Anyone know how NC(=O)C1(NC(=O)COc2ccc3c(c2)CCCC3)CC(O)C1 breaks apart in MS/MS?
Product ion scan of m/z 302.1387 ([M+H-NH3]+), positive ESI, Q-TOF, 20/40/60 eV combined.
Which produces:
BIG PEAKS at m/z 91.0552 [C7H7+] / 98.0611 [C5H8NO+] / 131.0866 [C10H11+] / 161.0970 [C11H13O+].
MID-SIZE PEAKS at m/z 86.0613 [C4H8NO+] / 105.0711 [C8H9+] / 115.0552 [C9H7+] / 116.0631 [C9H8+] / 129.0707 [C10H9+] / 133.1020 [C10H13+] / 274.1443 [C16H20NO3+].
CCS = 176.2
